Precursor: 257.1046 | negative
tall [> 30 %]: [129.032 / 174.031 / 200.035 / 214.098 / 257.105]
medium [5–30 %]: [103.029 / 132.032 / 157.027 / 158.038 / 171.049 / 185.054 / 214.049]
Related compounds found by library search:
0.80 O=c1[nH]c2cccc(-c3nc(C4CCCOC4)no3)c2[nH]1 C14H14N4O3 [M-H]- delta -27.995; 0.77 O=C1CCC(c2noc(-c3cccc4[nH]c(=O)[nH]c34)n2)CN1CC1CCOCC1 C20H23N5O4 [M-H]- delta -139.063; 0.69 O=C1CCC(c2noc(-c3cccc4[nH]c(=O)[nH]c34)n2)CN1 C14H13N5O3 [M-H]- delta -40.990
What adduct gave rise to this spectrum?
[M-H]-
Deduce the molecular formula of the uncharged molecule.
C13H14N4O2
Canonical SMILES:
CC(C)Cc1noc(-c2cccc3[nH]c(=O)[nH]c23)n1
MS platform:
Bruker timsTOF Pro 2
Collision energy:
20/40/60 eV combined
Collision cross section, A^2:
164.4
